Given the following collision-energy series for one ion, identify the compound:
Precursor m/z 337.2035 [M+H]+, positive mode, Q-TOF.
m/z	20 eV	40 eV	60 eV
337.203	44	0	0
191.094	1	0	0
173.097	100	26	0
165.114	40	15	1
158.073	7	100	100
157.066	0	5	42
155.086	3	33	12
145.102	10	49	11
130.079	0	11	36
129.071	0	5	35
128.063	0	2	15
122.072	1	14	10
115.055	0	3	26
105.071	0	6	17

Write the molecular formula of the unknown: C20H24N4O
Top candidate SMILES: Cc1ccc(C2CC2C(=O)N2CCN(c3cnccn3)CC2)cc1C
